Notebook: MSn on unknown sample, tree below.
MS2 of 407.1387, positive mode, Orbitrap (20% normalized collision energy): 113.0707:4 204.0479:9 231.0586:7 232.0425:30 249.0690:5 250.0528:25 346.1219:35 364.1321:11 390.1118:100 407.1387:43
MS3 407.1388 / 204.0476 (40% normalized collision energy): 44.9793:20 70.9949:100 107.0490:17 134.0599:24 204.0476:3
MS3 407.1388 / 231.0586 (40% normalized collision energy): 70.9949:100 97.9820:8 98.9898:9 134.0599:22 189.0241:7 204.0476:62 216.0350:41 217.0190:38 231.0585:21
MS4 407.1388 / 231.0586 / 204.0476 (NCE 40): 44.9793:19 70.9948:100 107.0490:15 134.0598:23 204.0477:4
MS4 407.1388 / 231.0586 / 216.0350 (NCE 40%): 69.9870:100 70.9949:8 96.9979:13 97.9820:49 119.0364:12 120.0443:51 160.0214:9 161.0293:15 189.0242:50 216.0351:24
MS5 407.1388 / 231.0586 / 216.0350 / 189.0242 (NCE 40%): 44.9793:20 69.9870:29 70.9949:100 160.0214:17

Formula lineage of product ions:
C18H23N4O5S+, minus C7H13N3O4 gives C11H10NOS+
C18H23N4O5S+, minus C6H12N2O4 gives C12H11N2OS+, minus CHN gives C11H10NOS+
C18H23N4O5S+, minus C6H12N2O4 gives C12H11N2OS+, minus CH3 gives C11H8N2OS+, minus CHN gives C10H7NOS+
- What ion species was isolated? [M+H]+
- Molecular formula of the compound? C18H22N4O5S
- Canonical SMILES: COc1ccccc1-c1nc(CC(=O)NC(CCCNC(N)=O)C(=O)O)cs1
